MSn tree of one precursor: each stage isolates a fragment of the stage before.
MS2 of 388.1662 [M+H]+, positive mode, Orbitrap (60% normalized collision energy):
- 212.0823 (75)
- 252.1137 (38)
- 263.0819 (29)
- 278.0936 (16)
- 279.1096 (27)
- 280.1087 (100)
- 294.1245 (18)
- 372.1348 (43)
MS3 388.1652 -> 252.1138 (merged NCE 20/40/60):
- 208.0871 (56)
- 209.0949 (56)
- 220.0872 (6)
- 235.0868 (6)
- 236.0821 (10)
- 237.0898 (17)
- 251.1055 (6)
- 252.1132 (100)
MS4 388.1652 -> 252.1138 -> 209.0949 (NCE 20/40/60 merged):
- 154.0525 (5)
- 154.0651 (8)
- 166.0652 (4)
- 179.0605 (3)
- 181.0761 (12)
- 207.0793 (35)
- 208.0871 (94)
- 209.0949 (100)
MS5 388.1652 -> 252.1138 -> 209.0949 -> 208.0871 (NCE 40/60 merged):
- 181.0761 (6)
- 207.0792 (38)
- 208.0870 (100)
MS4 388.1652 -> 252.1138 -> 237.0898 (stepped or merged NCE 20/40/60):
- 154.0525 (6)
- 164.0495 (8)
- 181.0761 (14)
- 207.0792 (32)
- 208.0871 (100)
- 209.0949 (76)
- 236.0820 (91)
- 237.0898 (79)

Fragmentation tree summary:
C23H22N3O3+ -(C8H8O2)-> C15H14N3O+ -(CH3)-> C14H11N3O+
formula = C23H21N3O3
name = APS-2-79
smiles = COc1cc2ncnc(Nc3ccc(Oc4ccccc4)cc3C)c2cc1OC
